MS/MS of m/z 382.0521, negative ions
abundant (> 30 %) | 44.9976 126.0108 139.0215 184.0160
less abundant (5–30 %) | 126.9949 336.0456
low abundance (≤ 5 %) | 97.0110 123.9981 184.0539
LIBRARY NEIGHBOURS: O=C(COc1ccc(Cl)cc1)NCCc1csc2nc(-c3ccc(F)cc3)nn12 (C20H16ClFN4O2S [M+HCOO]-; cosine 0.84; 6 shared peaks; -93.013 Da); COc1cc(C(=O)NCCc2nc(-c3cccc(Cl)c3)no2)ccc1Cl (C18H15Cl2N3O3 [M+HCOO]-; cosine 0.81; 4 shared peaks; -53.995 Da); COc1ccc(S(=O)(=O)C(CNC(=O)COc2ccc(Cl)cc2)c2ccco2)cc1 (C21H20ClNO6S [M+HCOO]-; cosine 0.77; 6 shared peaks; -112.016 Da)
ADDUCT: [M+HCOO]-
NEUTRAL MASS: 337.0539
FORMULA: C16H16ClNO3S
SMILES: c1cc(OCC(=O)NCCc2ccc(C(C)=O)s2)ccc1Cl
INSTRUMENT: Orbitrap ID-X
COLLISION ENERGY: merged NCE 15/20/60
